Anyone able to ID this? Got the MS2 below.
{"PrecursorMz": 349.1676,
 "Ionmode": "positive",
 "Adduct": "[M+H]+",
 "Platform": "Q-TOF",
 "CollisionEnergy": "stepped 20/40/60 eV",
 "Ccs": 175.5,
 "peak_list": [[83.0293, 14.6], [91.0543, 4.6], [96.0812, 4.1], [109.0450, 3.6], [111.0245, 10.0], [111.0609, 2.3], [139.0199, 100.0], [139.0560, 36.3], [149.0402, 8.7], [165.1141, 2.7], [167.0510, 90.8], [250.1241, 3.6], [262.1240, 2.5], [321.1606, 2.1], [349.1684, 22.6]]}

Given [M+H]+, one obtains M = 349.1676 - 1.0073 = 348.1603 Da.
Taking C17H21FN4O3 from the 60 candidates at 10 ppm (+1.6 ppm error, RDBE 9).
Fragment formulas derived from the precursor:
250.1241 C14H17FNO2+, loss of C3H5N3O
167.0510 C9H8FO2+, loss of C8H14N4O
149.0402 C9H6FO+, loss of C8H16N4O2
139.0560 C8H8FO+, loss of C9H14N4O2
139.0199 C7H4FO2+, loss of C10H18N4O
111.0245 C6H4FO+, loss of C11H18N4O2
96.0812 C6H10N+, loss of C11H12FN3O3
91.0543 C7H7+, loss of C10H15FN4O3
83.0293 C5H4F+, loss of C12H18N4O3
The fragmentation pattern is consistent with CCOc1c(F)cccc1C(=O)N1CCCC(O)(Cn2ccnn2)C1, formula C17H21FN4O3.
